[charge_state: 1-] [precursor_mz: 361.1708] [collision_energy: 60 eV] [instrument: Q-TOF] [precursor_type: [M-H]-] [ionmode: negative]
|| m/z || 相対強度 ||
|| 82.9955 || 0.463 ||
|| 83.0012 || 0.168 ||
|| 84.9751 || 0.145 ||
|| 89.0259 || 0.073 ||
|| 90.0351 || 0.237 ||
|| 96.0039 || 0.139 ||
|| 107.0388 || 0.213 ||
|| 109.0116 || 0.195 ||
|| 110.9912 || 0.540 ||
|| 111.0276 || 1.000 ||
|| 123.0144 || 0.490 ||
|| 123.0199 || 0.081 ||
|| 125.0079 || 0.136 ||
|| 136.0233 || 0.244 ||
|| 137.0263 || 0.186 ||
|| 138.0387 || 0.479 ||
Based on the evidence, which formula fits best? C18H26N4O2S. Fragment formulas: 138.0387 C7H8NS-, 123.0144 C6H5NS-, 111.0276 C6H7S-, 110.9912 C5H3OS-, 82.9955 C4H3S-. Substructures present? urea, morpholine, thiophene, pyrazole. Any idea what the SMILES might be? CCC(C)n1ncc(NC(=O)N2CC(C)OC(c3ccsc3)C2)c1C.
